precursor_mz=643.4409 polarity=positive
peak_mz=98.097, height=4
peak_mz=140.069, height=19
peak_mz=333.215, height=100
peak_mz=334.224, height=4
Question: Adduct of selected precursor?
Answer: [2M+Na]+
Question: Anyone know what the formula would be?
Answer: C17H30N2O3
Question: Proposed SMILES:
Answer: O=C(NC1CCC2(CCCCC2)CC1)N1CC(O)CC1CO
Question: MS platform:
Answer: Bruker timsTOF Pro 2
Question: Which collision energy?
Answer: 60 eV
Question: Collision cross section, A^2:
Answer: 264.7
